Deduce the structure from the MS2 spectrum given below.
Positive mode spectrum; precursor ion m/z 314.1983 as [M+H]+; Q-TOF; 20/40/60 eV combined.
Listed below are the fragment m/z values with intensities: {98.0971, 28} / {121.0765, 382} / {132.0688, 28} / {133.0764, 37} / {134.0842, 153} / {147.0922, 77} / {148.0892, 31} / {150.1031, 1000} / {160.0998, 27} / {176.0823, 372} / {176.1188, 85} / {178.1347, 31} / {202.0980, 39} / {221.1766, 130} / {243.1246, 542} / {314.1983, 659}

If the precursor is [M+H]+, then M = 314.1983 - 1.0073 = 313.1910 Da.
Mass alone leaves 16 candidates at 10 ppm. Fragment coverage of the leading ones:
C14H24FN5O2 -1.2 ppm, 66%
C17H23N5O +2.4 ppm, 98%
C15H28N3O2P -2.8 ppm, 63%
C16H28ClN3O -3.4 ppm, 54%
C14H27N5OS -8.3 ppm, 66%
Fragment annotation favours C17H23N5O, with a +2.4 ppm error and RDBE of 9.
Working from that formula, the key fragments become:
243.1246 C13H15N4O+, loss of C4H9N
176.0823 C9H10N3O+, loss of C8H14N2
150.1031 C8H12N3+, loss of C9H12N2O
134.0842 C8H10N2+, loss of C9H14N3O
121.0765 C7H9N2+, loss of C10H15N3O
Output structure CCN1CCN(c2cc(CNC(=O)c3ccc[nH]3)ccn2)CC1, formula C17H23N5O.
